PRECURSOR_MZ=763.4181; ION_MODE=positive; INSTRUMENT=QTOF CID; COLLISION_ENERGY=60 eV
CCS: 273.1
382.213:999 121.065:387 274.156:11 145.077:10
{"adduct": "[2M+H]+", "neutral_mass": "381.2052", "formula": "C22H27N3O3", "fragments": "382.213 C22H28N3O3+; 121.065 C8H9O+", "groups": "amide; alcohol; methoxy; benzene ring; pyridine", "smiles": "COc1ccc(CN(C(=O)Cc2c[nH]c3ncccc23)C(CO)C(C)C)cc1", "name": "N-[(2S)-1-hydroxy-3-methylbutan-2-yl]-N-[(4-methoxyphenyl)methyl]-2-{1H-pyrrolo[2,3-b]pyridin-3-yl}acetamide"}
